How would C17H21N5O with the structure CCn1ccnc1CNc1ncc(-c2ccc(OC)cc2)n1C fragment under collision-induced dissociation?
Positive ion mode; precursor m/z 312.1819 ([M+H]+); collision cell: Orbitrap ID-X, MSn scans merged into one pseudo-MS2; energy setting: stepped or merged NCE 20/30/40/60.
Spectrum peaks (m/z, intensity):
(54.034, 7.4),(69.045, 15.7),(81.045, 15.1),(90.046, 6.1),(97.076, 26.4),(109.076, 29.4),(121.065, 5.8),(147.068, 9.6),(162.091, 12.3),(172.087, 7.1),(173.071, 9.2),(173.095, 7.9),(188.094, 11.2),(201.090, 14.2),(216.113, 100.0),(312.182, 31.9)
